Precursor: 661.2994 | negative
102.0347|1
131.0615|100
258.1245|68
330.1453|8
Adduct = [2M-H]-
Formula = C17H21N3O4
Fragments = 330.1453 C17H20N3O4-; 258.1245 C14H16N3O2-; 131.0615 C8H7N2-
Smiles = Cn1nc(C(=O)N(CCC(=O)O)CC2CCCO2)c2ccccc21
Instrument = Bruker timsTOF Pro 2
Collision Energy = 60 eV
Ccs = 249.5
